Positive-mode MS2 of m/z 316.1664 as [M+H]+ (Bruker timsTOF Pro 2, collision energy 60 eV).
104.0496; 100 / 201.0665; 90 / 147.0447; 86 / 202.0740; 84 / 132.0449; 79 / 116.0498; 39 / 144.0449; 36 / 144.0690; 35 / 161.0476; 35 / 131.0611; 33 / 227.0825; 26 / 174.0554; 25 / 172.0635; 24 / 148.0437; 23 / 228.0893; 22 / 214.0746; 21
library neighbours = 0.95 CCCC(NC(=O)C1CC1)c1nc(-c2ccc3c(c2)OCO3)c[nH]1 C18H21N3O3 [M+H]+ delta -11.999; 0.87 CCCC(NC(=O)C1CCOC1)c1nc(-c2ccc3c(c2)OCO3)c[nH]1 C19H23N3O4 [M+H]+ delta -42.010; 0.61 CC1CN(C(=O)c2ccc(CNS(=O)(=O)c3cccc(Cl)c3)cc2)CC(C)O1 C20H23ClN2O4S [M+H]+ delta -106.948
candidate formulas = C11H27Cl2N5O (-0.5 ppm), C17H21N3O3 (+2.6 ppm), C14H25ClF3NO (+4.6 ppm), C17H21F4N (-6.0 ppm), C12H19F2N7O (-8.9 ppm); 33 CHNOPSFCl formulas within 10 ppm
formula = C17H21N3O3
fragments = 202.0740 C11H10N2O2+; 201.0665 C11H9N2O2+; 104.0496 C7H6N+
smiles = C(=O)(CC)NC(CCC)c1nc(-c2ccc3c(c2)OCO3)c[nH]1
name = N-{1-[4-(1,3-dioxaindan-5-yl)-1H-imidazol-2-yl]butyl}propanamide
